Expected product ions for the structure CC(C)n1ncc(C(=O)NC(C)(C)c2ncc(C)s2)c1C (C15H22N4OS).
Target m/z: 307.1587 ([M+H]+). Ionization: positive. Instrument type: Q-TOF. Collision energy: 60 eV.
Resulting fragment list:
over 30%:
109.0404 [C5H5N2O+] 140.0537 [C7H10NS+]
5 to 30%:
73.0112 100.0221 [C4H6NS+]
up to 5%:
82.0294 [C4H4NO+] 112.0221
